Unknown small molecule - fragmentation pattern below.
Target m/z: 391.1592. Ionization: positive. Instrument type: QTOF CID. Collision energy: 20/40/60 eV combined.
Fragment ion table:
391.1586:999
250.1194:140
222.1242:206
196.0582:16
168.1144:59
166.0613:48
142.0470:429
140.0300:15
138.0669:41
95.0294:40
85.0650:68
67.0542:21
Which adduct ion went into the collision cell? [M+H]+. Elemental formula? C19H20F2N4O3. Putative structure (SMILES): O=C(Nc1cnn(CC2CCCO2)c1)C1CC(=O)N(c2ccc(F)cc2F)C1. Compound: 1-(2,4-difluorophenyl)-5-oxo-N-{1-[(oxolan-2-yl)methyl]-1H-pyrazol-4-yl}pyrrolidine-3-carboxamide.
